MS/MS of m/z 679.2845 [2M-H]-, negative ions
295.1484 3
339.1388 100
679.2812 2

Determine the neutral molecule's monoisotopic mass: 340.1457. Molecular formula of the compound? C16H24N2O4S. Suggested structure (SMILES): Cc1ccc(S(=O)(=O)N2CC(C(=O)O)CC(N(C)C)C2)cc1C. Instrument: Bruker timsTOF Pro 2. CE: 20 eV. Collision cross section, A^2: 245.8.
